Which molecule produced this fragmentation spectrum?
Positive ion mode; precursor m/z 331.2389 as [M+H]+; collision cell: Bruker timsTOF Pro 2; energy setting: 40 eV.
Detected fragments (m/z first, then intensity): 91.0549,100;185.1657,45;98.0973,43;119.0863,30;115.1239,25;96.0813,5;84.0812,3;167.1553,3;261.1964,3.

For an [M+H]+ ion, the uncharged species has mass 331.2389 - 1.0073 = 330.2316 Da.
13 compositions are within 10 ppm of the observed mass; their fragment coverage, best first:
C20H30N2O2 +2.7 ppm, 100%
C13H27FN8O +7.4 ppm, 100%
C13H30N8S +0.6 ppm, 81%
Coverage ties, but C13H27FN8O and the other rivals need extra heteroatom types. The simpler C20H30N2O2 is right (+2.7 ppm; RDBE 7).
Sub-formulas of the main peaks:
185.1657 C10H21N2O+, loss of C10H10O
167.1553 C10H19N2+, loss of C10H12O2
119.0863 C9H11+, loss of C11H20N2O2
115.1239 C6H15N2+, loss of C14H16O2
98.0973 C6H12N+, loss of C14H19NO2
96.0813 C6H10N+, loss of C14H21NO2
91.0549 C7H7+, loss of C13H24N2O2; benzyl/tropylium
84.0812 C5H10N+, loss of C15H21NO2; tetrahydropyridinium (piperidine type)
Pretty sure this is CCCC(=O)NCC1CCCN(C(=O)C(CC)c2ccccc2)C1 - formula checks out as C20H30N2O2.
